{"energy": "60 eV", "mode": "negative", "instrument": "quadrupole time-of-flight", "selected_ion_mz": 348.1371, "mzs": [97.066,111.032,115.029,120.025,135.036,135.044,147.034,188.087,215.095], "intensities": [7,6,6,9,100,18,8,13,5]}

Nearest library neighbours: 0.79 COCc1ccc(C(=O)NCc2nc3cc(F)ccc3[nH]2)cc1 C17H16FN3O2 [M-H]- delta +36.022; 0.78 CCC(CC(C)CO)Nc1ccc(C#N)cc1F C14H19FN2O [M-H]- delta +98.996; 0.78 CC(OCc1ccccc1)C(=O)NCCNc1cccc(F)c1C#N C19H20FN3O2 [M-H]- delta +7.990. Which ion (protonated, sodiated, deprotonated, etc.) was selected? [M+HCOO]-. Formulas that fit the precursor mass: C8H20ClF2N7O (+1.0 ppm), C16H18FN3O2 (+2.0 ppm), C13H22ClF4N (+4.0 ppm), C10H23ClFN3O4 (+9.2 ppm); 28 CHNOPSFCl formulas within 10 ppm. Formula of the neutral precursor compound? C16H18FN3O2. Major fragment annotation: 188.087 C12H11FN-; 135.044 C8H7O2-; 135.036 C7H4FN2-. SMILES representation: CNC(=O)C12CCOCC1CN(c1cccc(F)c1C#N)C2.
